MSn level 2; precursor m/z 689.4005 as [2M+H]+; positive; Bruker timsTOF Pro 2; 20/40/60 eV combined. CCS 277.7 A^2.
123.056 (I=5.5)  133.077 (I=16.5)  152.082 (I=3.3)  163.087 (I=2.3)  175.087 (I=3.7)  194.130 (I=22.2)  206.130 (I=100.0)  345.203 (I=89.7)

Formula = C17H24N6O2
Groups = amide; lactam; pyrazole
Smiles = Cc1cc(C(=O)NCC2CCC(=O)N(C)C2c2cnn(C)c2)nn1C
